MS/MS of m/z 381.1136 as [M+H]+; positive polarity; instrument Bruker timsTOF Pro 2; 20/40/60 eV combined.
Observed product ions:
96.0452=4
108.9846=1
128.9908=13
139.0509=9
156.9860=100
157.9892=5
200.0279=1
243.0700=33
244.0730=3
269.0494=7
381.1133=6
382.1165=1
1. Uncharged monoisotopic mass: 380.1051
2. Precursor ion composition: C17H19ClFN4O3+
3. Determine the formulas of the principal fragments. 243.0700 C11H13ClFN2O+; 156.9860 C7H3ClFO+; 128.9908 C6H3ClF+
4. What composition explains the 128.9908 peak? C6H3ClF+
5. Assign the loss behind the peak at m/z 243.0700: C6H6N2O2
6. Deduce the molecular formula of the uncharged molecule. C17H18ClFN4O3
7. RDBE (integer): 10
8. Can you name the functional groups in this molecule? amide, urea, benzene ring, piperazine, aryl fluoride, aryl chloride
9. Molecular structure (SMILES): C1CN(C(=O)NCc2cc(C)on2)CCN1C(=O)c1ccc(F)cc1Cl
10. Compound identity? 4-(2-chloro-4-fluorobenzoyl)-N-[(5-methyl-1,2-oxazol-3-yl)methyl]piperazine-1-carboxamide
